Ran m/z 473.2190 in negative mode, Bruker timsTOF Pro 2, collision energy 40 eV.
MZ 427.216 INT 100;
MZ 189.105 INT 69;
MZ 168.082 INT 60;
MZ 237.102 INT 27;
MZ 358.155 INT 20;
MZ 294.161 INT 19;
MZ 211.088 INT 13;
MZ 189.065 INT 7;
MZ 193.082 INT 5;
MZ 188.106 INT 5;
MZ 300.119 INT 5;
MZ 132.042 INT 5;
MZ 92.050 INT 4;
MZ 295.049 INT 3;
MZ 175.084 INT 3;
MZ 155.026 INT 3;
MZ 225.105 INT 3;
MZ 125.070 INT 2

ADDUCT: [M+HCOO]-
CANDIDATE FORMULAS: C26H28N4O2 (-1.0 ppm), C12H33N10O3PS (+2.9 ppm), C14H31F2N8O3P (-3.9 ppm); 106 CHNOPSFCl formulas within 10 ppm
FORMULA: C26H28N4O2
GROUPS: amide, tertiary amine, benzene ring, pyridine, piperazine
SMILES: Cc1nc(-c2ccccc2)ccc1C(=O)N1CCN(CC(=O)NCc2ccccc2)CC1
